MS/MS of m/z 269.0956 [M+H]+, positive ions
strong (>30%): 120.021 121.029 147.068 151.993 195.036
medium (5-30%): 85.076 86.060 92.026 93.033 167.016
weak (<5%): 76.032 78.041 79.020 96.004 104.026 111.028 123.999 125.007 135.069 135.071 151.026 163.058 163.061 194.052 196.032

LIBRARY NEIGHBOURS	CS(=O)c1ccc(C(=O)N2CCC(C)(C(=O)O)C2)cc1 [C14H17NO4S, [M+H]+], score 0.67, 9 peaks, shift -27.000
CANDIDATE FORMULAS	C12H16N2O3S (+0.6 ppm), C20H12O (-1.8 ppm), C9H17FN2O4S (-3.7 ppm), C10H21O4PS (-5.6 ppm); 30 CHNOPSFCl formulas within 10 ppm
FORMULA	C12H16N2O3S
SMILES	CC(=O)NCCNC(=O)c1ccc(S(C)=O)cc1
INSTRUMENT	Bruker timsTOF Pro 2
COLLISION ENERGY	40 eV
CCS	164.9
